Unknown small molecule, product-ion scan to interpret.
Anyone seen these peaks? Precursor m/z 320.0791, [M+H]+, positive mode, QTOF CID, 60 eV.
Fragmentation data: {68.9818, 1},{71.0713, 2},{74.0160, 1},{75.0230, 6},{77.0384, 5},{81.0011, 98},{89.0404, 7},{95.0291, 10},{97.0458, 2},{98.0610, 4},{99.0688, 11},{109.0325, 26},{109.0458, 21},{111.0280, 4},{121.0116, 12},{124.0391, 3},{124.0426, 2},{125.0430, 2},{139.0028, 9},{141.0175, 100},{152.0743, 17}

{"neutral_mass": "319.0712", "precursor_ion": "C13H19FNO3S2+", "diagnostic_ions": "109.0458 = fluorobenzyl; 77.0384 = phenyl", "formula": "C13H18FNO3S2", "rdbe": "5", "smiles": "CCS(=O)(=O)CCN(C)C(=O)CSc1ccc(F)cc1"}
